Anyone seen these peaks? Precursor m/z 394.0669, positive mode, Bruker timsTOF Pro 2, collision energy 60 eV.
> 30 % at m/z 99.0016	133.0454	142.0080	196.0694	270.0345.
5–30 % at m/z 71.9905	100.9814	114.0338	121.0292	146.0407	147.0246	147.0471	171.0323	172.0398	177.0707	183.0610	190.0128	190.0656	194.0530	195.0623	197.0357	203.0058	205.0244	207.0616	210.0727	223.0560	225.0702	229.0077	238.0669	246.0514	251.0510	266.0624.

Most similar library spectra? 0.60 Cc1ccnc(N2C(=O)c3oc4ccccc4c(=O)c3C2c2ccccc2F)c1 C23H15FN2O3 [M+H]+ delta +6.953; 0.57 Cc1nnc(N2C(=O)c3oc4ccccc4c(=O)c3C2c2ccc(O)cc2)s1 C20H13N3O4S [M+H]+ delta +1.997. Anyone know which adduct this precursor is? [M+H]+. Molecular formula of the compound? C20H12FN3O3S. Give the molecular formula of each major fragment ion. 251.0510 C16H8FO2+; 238.0669 C15H9FNO+; 223.0560 C15H8FO+; 207.0616 C15H8F+; 205.0244 C10H6FN2S+; 203.0058 C10H4FN2S+; 172.0398 C10H6NO2+; 99.0016 C3H3N2S+. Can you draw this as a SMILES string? Cc1nnc(N2C(=O)c3oc4ccccc4c(=O)c3C2c2ccc(F)cc2)s1.
